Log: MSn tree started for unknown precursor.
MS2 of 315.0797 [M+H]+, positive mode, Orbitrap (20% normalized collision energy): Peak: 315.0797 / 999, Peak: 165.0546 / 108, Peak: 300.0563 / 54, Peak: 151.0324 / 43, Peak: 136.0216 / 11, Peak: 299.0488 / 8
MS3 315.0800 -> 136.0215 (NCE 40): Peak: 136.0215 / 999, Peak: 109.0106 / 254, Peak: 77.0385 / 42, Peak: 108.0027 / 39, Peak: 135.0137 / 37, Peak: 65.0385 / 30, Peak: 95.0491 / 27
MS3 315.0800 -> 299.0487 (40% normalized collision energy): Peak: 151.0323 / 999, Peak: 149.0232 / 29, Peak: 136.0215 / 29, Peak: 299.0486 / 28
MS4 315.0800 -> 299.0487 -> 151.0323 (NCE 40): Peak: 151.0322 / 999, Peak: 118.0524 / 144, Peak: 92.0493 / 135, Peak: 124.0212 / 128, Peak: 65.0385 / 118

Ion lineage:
C16H15N2O3S+ -(C9H9NO3)-> C7H6NS+
C16H15N2O3S+ -(CH4)-> C15H11N2O3S+ -(C8H4O3)-> C7H7N2S+
1. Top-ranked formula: C16H14N2O3S
2. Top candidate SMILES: s1cnc2ccc(NC(=O)c3cccc(OC)c3OC)cc12
